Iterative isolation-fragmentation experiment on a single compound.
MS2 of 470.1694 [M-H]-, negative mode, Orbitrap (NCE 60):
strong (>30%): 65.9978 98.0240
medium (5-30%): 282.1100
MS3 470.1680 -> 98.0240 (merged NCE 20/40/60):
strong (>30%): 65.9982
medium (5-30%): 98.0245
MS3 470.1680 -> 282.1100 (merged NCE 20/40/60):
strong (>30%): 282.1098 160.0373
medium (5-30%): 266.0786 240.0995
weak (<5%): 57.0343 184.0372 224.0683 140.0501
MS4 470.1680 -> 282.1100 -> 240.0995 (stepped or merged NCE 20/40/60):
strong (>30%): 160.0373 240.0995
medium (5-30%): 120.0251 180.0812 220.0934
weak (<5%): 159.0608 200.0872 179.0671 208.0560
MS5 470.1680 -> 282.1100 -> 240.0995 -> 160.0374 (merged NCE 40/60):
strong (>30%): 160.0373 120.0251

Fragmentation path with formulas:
C25H23F3N3O3- -(C21H19F3N2O)-> C4H4NO2-
Q: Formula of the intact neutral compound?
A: C25H24F3N3O3
Q: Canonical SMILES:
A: c1ccncc1C1C(C(=O)OC)=C(N)N(c2cccc(C(F)(F)F)c2)C2=C1C(=O)CC(C)(C)C2
